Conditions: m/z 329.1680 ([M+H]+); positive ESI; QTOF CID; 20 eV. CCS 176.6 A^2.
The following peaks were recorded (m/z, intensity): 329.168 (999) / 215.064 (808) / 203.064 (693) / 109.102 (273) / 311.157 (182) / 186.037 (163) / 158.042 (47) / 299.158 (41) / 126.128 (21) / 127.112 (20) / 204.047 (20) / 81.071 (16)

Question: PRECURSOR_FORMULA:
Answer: C16H23F2N2O3+
Question: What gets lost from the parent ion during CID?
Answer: H2O (water) to 311.157
Question: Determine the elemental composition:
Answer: C16H22F2N2O3
Question: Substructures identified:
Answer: amide; pyridine
Question: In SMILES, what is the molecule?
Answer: CC1CC(CCNC(=O)c2cccc(OCC(F)F)n2)CCO1
